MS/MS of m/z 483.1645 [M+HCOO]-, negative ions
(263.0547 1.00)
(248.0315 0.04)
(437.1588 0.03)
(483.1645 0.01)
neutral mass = 438.1679
formula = C25H26O7
class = Lipids and lipid-like molecules > Fatty Acyls > Fatty acid esters
name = 2-O-methylbutyrolactone I
smiles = COC(=O)C1(Cc2ccc(O)c(CC=C(C)C)c2)OC(=O)C(OC)=C1c1ccc(O)cc1
instrument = Orbitrap ID-X
collision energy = NCE 20%
